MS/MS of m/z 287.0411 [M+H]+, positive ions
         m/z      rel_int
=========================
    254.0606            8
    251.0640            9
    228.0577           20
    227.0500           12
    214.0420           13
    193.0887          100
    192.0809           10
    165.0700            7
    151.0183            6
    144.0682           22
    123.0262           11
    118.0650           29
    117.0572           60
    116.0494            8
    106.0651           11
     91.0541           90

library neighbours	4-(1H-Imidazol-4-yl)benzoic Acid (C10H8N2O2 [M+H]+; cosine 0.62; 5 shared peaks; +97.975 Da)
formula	C15H11ClN2S
neutral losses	ClH (hydrogen chloride) to 251.0640
smiles	S=c1[nH]cc(-c2ccccc2)n1-c1cccc(Cl)c1
instrument	Orbitrap ID-X
collision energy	NCE 60
